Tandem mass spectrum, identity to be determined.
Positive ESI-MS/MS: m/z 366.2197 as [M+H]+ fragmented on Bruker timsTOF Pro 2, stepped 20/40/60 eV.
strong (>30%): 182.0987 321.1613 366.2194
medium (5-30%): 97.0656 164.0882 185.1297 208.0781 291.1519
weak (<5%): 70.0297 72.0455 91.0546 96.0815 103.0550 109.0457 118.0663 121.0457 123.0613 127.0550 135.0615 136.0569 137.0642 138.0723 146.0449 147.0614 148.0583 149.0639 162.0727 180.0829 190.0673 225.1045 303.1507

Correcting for [M+H]+, the parent compound comes out at 366.2197 - 1.0073 = 365.2124 Da.
We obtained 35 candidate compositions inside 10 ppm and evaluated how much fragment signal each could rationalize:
C12H28FN9OS +0.7 ppm, 87%
C19H28FN3O3 +2.6 ppm, 97%
C15H24FN9O +10.0 ppm, 88%
Final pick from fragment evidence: C19H28FN3O3, at +2.6 ppm, RDBE 7.
Breaking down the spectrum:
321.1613 C17H22FN2O3+, loss of dimethylamine or ethylamine (C2H7N)
291.1519 C16H20FN2O2+, loss of C3H9NO
208.0781 C11H11FNO2+, loss of C8H18N2O
185.1297 C9H17N2O2+, loss of C10H12FNO
182.0987 C10H13FNO+, loss of C9H16N2O2
164.0882 C10H11FN+, loss of C9H18N2O3
97.0656 C6H9O+, loss of C13H20FN3O2
So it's CN(C)C1(CNC(=O)N2CCOC(c3cccc(F)c3)C2)CCOCC1, which fits C19H28FN3O3.
